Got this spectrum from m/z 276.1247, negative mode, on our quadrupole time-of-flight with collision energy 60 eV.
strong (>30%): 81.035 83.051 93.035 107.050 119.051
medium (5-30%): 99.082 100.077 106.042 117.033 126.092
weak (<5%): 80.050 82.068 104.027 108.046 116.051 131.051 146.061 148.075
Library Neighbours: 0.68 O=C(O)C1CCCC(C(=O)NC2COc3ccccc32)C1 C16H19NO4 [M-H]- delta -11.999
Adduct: [M-H]-
Formula: C15H19NO4
Fragments: 107.050 C7H7O-, 83.051 C5H7O-, 81.035 C5H5O-
Smiles: O=C(O)CCCCC(=O)NC1COc2ccccc2C1
